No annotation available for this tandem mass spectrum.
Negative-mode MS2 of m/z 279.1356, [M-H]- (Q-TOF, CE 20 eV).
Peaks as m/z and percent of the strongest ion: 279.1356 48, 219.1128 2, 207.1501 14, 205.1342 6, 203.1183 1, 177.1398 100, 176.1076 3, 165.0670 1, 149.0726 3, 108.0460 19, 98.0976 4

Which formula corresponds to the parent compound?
C14H20N2O4
Candidate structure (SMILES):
COc1ccnc(C(=O)N(C)C(CC(C)C)C(=O)O)c1
Structure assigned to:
(2S)-2-[1-(4-methoxypyridin-2-yl)-N-methylformamido]-4-methylpentanoic acid
